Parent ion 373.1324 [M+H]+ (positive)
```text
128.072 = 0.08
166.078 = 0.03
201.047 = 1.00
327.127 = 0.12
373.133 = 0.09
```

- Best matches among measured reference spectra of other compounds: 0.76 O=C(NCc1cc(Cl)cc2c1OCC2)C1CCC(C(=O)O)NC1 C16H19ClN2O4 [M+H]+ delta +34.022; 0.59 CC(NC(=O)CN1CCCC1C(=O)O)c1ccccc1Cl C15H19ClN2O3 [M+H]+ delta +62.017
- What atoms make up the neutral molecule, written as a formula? C20H21ClN2O3
- Determine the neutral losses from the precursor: CH2O2 (formic acid (or H2O + CO)) to 327.127
- Structure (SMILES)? O=C(CN1CCCC1C(=O)O)NC(c1ccccc1)c1cccc(Cl)c1
- Name: 1-({[(3-chlorophenyl)(phenyl)methyl]carbamoyl}methyl)pyrrolidine-2-carboxylic acid
- Instrument: Bruker timsTOF Pro 2
- Collision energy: 20 eV
- Collision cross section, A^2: 195.5
